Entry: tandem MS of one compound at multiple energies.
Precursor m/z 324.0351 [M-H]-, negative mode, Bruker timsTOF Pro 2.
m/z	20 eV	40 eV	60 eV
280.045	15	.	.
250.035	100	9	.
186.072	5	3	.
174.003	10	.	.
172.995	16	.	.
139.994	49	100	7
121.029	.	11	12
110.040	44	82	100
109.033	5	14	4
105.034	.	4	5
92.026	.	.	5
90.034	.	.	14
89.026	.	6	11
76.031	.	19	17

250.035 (C12H9FNO2S-) rules the low-energy spectrum, and 110.040 (C6H5FN-) rules the high-energy one.
1. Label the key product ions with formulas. 280.045 C13H11FNO3S-, 250.035 C12H9FNO2S-, 172.995 C6H4FNO2S-, 139.994 C6H4O2S-, 121.029 C7H5O2-, 110.040 C6H5FN-, 90.034 C6H4N-, 76.031 C6H4-
2. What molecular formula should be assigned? C14H12FNO5S
3. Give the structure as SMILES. COc1ccc(S(=O)(=O)Nc2ccccc2F)cc1C(=O)O
4. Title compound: 5-[(2-fluorophenyl)sulfamoyl]-2-methoxybenzoic acid
